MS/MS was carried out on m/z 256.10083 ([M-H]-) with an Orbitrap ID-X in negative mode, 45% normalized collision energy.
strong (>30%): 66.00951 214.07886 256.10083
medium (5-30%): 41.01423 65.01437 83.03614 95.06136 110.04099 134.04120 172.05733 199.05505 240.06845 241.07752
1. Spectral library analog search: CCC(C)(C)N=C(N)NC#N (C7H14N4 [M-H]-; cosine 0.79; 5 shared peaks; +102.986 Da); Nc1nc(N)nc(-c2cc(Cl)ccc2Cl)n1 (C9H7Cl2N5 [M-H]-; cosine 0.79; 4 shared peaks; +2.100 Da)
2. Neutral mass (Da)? 257.1077
3. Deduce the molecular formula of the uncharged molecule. C13H12FN5
4. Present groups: aniline nitrogen; benzene ring; pyrimidine; aryl fluoride
5. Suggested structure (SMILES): CCc1cc(Nc2ccc(F)cc2)n2ncnc2n1
